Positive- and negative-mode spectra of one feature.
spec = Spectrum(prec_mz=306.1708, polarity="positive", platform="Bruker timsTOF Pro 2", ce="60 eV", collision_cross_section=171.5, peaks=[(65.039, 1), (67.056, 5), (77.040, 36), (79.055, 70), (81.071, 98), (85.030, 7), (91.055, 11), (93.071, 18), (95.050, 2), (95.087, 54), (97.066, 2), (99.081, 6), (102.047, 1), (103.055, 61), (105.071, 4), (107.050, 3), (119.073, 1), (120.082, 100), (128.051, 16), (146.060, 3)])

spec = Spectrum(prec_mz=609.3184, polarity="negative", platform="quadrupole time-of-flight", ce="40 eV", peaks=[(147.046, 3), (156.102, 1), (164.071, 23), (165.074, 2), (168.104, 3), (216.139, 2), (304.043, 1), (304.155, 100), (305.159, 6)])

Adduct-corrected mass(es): 305.1635 from 306.1708 as [M+H]+; 305.1628 from 609.3184 as [2M-H]-.
Which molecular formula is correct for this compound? C17H23NO4
Formula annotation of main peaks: from the [M+H]+ precursor, 120.082 C8H10N+; 103.055 C8H7+; 95.087 C7H11+; 81.071 C6H9+; 79.055 C6H7+
Translate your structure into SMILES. c1ccccc1CC(NC(=O)CCC1CCC(C)O1)C(=O)O
What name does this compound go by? 2-[3-(5-methyloxolan-2-yl)propanamido]-3-phenylpropanoic acid
